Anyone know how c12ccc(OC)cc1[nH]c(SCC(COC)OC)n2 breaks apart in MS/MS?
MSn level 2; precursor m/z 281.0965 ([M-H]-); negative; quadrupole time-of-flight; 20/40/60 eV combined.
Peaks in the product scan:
{"peakList": {"162.998": 100,"249.071": 69,"234.047": 39,"178.020": 26,"119.025": 11,"281.096": 10,"266.072": 6,"132.033": 3,"202.020": 3,"169.040": 2}}
